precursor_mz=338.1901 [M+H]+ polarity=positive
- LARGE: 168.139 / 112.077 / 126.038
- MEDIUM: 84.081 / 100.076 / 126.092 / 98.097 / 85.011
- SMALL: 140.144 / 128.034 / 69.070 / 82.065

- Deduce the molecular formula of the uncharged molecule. C17H27N3O2S
- Composition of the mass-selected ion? C17H28N3O2S+
- Can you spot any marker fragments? 84.081 = tetrahydropyridinium (piperidine type)
- Rings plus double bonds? 6
- Tentative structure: Cc1nc(C)c(CNC(=O)C(CC(C)C)N2CCCCC2=O)s1
- Name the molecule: N-[(2,4-dimethyl-1,3-thiazol-5-yl)methyl]-4-methyl-2-(2-oxopiperidin-1-yl)pentanamide
- MS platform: Bruker timsTOF Pro 2
- Collision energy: 40 eV
- Collision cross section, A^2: 184.3
